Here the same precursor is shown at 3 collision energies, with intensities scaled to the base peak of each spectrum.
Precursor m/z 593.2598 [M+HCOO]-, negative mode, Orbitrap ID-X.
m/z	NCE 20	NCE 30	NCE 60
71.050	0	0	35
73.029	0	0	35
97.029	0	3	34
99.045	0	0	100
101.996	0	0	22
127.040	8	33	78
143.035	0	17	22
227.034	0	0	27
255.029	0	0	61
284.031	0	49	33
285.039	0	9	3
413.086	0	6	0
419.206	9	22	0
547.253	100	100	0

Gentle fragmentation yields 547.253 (C29H39O10-) as the main ion, while stronger fragmentation makes 99.045 (C5H7O2-) the main ion.
- Which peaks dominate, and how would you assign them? 547.253 C29H39O10-, 419.206 C23H31O7-, 143.035 C6H7O4-, 127.040 C6H7O3-, 101.996 C3H2O4-, 99.045 C5H7O2-, 97.029 C5H5O2-, 73.029 C3H5O2-
- Proposed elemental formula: C29H40O10
- 2D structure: CC1CC(O)C2(O)OC3CC4(C=O)C(CCC5C4CCC4(C)C(O)(C6=CC(=O)OC6)CCC54O)CC3OC2O1
